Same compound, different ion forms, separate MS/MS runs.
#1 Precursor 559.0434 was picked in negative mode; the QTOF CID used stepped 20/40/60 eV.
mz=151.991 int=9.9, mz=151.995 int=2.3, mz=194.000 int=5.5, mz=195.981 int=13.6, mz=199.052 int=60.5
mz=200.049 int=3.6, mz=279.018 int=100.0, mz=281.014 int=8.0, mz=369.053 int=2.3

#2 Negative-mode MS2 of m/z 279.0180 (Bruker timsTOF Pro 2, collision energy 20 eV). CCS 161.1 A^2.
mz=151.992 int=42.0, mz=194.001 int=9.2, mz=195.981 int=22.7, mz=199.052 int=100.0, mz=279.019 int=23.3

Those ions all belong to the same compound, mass 280.0253 from 559.0434 as [2M-H]-; 280.0253 from 279.0180 as [M-H]-.
From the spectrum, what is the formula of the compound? C12H9ClN2O4. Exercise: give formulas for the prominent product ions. from the [M-H]- precursor, 199.052 C11H7N2O2-, 195.981 C8H3ClNO3-, 151.992 C7H3ClNO-. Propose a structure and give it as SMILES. Cc1cc(C(=O)Nc2ccc(Cl)c(C(=O)O)c2)on1. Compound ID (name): 2-chloro-5-(3-methyl-1,2-oxazole-5-amido)benzoic acid.
